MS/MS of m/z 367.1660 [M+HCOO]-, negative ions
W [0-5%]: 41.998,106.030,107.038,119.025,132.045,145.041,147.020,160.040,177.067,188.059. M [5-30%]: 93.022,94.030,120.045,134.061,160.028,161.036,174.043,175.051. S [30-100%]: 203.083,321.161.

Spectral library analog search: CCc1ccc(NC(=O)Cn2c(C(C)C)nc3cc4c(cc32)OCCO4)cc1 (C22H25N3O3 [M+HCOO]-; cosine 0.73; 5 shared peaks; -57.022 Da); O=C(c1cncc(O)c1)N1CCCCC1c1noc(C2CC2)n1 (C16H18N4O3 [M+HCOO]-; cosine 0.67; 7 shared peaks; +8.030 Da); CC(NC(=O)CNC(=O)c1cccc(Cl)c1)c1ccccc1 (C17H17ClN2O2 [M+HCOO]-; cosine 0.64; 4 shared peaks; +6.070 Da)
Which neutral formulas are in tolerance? C10H20F2N8O2 (+0.2 ppm), C12H23F5N2O2 (-0.5 ppm), C20H22N2O2 (-1.0 ppm); 14 CHNOPSFCl formulas within 5 ppm
MolecularFormula: C20H22N2O2
Elucidated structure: Cc1ccccc1C1CC(N(C(=O)c2cncc(O)c2)C2CC2)C1
Instrument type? Orbitrap ID-X, MSn scans merged into one pseudo-MS2
Energy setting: stepped or merged NCE 15/20/40/60
